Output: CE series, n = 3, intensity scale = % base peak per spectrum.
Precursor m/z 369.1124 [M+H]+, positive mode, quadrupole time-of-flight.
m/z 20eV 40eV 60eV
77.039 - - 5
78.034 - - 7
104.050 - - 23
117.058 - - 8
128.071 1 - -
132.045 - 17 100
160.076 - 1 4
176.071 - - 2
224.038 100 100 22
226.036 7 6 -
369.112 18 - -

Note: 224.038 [C10H10NO3S+] is the top peak at low CE, replaced by 132.045 [C8H6NO+] once the energy is high.
- So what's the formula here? C16H20N2O6S
- Deduced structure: O=C(O)CC1CN(C(=O)c2ccc(N3CCCS3(=O)=O)cc2)CCO1
